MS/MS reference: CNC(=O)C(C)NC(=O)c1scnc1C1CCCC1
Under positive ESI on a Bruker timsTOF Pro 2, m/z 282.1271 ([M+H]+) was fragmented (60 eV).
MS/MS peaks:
s (over 30%) at m/z 91.0545, 97.0111, 98.0061, 112.0219, 118.0653, 125.0423, 135.0264, 154.0688, 162.0379.
m (5 to 30%) at m/z 70.9955, 77.0389, 80.0502, 102.0464, 119.0494, 124.0214, 126.0015, 130.0649, 136.0227, 152.0531, 180.0478.
Collision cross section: 167.3
